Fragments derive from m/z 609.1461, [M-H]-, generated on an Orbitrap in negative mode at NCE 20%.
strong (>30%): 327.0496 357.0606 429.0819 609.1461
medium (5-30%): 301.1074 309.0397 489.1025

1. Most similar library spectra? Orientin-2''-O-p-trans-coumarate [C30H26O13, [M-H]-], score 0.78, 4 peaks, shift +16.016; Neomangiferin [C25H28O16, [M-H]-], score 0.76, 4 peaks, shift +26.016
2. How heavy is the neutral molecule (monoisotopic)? 610.1534
3. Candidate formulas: C27H30O16 (0.0 ppm), C26H28F2N4O9S (-1.9 ppm), C29H24ClN10O2P (+3.9 ppm); 504 CHNOPSFCl formulas within 5 ppm
4. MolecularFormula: C27H30O16
5. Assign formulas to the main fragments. 489.1025 C23H21O12-; 429.0819 C21H17O10-; 357.0606 C18H13O8-; 327.0496 C17H11O7-; 309.0397 C17H9O6-
6. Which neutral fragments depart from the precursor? C6H12O6 (a hexose) to 429.0819
7. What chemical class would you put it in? Flavonoids
8. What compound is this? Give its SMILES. c1(C2OC(CO)C(O)C(O)C2OC2OC(CO)C(O)C(O)C2O)c(O)cc(O)c2c(=O)cc(-c3ccc(O)c(O)c3)oc12
9. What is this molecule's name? 2''-O-beta-L-galactopyranosylorientin
